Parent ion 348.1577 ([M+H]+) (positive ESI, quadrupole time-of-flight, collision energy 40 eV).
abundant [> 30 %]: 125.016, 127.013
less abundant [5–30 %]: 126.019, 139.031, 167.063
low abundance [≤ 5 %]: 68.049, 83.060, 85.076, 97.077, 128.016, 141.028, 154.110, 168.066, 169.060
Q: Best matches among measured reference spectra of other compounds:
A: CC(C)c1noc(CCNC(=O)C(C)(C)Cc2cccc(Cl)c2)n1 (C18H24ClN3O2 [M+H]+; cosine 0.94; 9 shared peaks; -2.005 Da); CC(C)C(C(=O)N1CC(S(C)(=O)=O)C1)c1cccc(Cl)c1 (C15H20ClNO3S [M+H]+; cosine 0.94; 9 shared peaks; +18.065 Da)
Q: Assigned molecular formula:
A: C17H22ClN5O
Q: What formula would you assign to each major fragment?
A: 167.063 C10H12Cl+; 125.016 C7H6Cl+; 85.076 C4H9N2+
Q: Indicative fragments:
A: 125.016 = chlorobenzyl
Q: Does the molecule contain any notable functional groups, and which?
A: amide, primary amine, benzene ring, pyrrolidine, aryl chloride
Q: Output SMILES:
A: CC(C)(Cc1cccc(Cl)c1)C(=O)N1CC(N)C(n2ccnn2)C1
